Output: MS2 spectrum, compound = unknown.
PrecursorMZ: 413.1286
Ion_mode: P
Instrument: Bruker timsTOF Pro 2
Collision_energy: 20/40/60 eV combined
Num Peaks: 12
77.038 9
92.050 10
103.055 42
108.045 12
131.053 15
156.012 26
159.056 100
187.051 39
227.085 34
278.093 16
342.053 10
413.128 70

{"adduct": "[M+H]+", "formula": "C20H20N4O4S", "smiles": "O=C(Cc1n[nH]c(=O)c2ccccc12)Nc1ccc(S(=O)(=O)N2CCCC2)cc1"}
